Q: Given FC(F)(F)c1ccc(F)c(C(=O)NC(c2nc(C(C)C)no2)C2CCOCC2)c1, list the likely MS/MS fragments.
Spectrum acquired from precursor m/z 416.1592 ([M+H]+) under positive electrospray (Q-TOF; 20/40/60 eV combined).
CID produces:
strong (>30%): 191.0124 416.1599 [C19H22F4N3O3+]
medium (5-30%): 97.0655 [C6H9O+] 163.0172 208.0390 209.1293 274.0858 304.0963
weak (<5%): 79.0552 179.1188 286.0860
CCS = 195.8
